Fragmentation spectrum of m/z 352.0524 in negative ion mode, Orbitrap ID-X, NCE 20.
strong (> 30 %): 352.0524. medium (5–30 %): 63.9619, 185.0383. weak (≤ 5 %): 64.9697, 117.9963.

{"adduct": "[M-H]-", "neutral_mass": "353.0601", "precursor_ion": "C15H15ClN3O3S-", "fragments": "185.0383 C7H9N2O2S-; 63.9619 O2S-", "formula": "C15H16ClN3O3S", "rdbe": "9", "groups": "amide, benzene ring, pyrazole, aryl chloride", "smiles": "Cc1ccc(Cl)cc1NC(=O)c1c2c(nn1C)CCS(=O)(=O)C2"}
